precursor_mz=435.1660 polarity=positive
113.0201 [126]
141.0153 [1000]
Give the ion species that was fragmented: [M+H]+
Provide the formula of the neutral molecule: C23H25ClF2N2O2
SMILES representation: CCc1ccc(Cl)c(CC)c1NC(=O)C1CCN(C(=O)c2ccc(F)cc2F)CC1
Which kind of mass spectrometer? Bruker timsTOF Pro 2
Energy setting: 60 eV
CCS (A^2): 199.6
